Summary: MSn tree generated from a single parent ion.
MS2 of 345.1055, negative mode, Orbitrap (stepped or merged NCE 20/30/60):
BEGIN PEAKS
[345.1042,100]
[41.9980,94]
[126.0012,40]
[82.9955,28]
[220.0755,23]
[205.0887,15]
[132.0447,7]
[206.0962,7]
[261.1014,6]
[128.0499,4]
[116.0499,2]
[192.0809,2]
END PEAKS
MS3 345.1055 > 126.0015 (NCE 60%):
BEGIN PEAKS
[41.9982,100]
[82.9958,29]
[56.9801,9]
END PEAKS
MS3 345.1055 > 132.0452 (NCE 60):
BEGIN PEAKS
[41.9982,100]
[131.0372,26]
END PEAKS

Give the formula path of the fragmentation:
C21H17N2OS- -(C16H13N)-> C5H4NOS-
Adduct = [M-H]-
Formula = C21H18N2OS
Smiles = O=C(NCC(c1ccccc1)c1c[nH]c2ccccc12)c1cccs1
